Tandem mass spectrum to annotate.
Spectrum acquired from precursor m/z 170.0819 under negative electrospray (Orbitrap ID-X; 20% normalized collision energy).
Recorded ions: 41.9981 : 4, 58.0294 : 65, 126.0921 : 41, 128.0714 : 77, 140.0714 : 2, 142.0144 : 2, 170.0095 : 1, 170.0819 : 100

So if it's [M-H]-, the molecule itself is 170.0819 + 1.0073 = 171.0892 Da.
Note: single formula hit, C8H13NO3, err -2.1 ppm, RDBE 3 (window 5 ppm).
Major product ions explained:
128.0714 C6H10NO2-, loss of ketene (C2H2O)
126.0921 C7H12NO-, loss of carbon dioxide (CO2)
58.0294 C2H4NO-, loss of C6H8O2
41.9981 CNO-, loss of C7H12O2; cyanate
Solution: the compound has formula C8H13NO3 and SMILES CC(=O)N1CCC(C)(C(=O)O)C1.
